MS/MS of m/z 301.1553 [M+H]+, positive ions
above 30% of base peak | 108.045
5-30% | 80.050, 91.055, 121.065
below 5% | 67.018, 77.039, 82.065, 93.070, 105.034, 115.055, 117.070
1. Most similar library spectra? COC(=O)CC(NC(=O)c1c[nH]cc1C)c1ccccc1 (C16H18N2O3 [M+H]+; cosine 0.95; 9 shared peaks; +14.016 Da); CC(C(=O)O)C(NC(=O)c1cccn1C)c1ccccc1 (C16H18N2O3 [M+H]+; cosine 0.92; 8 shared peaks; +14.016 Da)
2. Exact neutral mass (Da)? 300.1474
3. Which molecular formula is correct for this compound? C17H20N2O3
4. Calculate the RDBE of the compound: 9
5. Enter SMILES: COC(=O)C(C)C(NC(=O)c1cc[nH]c1C)c1ccccc1
6. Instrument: Bruker timsTOF Pro 2
7. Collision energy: 60 eV
8. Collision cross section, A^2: 170.0
